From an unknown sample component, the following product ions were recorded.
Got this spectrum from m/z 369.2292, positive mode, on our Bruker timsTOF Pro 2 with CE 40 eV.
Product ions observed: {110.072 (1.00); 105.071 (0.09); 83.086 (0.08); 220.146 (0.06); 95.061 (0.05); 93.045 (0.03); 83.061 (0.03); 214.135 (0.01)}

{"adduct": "[M+H]+", "formula": "C21H28N4O2", "groups": "amide; benzene ring; imidazole", "smiles": "Cc1ccc(CNC(=O)C(Cc2c[nH]cn2)NC(=O)C2CCCCC2)cc1"}
